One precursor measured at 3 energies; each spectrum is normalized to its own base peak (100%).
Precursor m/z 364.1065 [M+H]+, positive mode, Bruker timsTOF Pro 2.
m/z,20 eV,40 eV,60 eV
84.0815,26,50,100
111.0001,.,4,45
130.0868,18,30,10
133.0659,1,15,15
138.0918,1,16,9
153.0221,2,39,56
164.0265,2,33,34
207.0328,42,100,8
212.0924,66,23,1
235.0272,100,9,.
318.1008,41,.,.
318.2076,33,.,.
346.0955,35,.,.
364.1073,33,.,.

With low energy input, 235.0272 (C11H8ClN2O2+) is the prominent product ion; with high energy input, 84.0815 (C5H10N+) is.
{"fragments": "346.0955 C17H17ClN3O3+; 318.1008 C16H17ClN3O2+; 235.0272 C11H8ClN2O2+; 207.0328 C10H8ClN2O+; 153.0221 C7H6ClN2+; 138.0918 C8H12NO+; 130.0868 C6H12NO2+; 111.0001 C6H4Cl+", "formula": "C17H18ClN3O4", "smiles": "c1cc(-c2noc(CCC(=O)N3CCCCC3C(=O)O)n2)ccc1Cl"}
